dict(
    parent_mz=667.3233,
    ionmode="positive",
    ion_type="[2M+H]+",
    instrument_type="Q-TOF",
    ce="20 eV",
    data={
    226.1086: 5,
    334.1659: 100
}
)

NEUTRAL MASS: 333.1576
FORMULA: C18H23NO5
FRAGMENTS: 334.1659 C18H24NO5+, 226.1086 C11H16NO4+
SMILES: O(C)c1ccc(C2CCCN2C(=O)C2=CC(O)C(O)C(O)C2)cc1
